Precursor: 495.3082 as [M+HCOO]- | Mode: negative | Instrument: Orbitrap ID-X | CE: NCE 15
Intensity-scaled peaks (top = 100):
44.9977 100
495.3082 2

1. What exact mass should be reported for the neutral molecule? 450.3107
2. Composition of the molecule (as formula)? C26H38N6O
3. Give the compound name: 3-{1-[6-(PROPYLAMINO)PYRIMIDIN-4-YL]PIPERIDIN-4-YL}-N-[2-(1,2,3,4-TETRAHYDROISOQUINOLIN-2-YL)ETHYL]PROPANAMIDE
4. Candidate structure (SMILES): CCCNc1cc(N2CCC(CCC(=O)NCCN3CCc4ccccc4C3)CC2)ncn1
